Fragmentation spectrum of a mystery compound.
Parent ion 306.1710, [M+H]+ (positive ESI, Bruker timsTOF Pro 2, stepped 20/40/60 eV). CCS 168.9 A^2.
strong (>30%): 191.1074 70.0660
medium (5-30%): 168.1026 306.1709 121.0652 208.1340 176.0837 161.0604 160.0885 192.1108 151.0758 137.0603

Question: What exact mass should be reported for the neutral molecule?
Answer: 305.1627
Question: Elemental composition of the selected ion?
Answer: C17H24NO4+
Question: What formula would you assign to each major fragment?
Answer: 208.1340 C12H18NO2+, 191.1074 C12H15O2+, 168.1026 C9H14NO2+, 121.0652 C8H9O+, 70.0660 C4H8N+
Question: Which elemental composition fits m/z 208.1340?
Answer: C12H18NO2+
Question: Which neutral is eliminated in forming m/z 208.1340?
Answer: C5H6O2
Question: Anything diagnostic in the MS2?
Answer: 70.0660 = pyrrolinium (proline/pyrrolidine immonium)
Question: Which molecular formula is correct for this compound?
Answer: C17H23NO4
Question: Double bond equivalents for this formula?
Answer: 7
Question: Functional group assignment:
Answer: amide, methoxy, benzene ring, pyrrolidine
Question: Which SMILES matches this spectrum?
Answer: COc1ccc(C2CCCN2C(=O)C2CCOC2)c(OC)c1
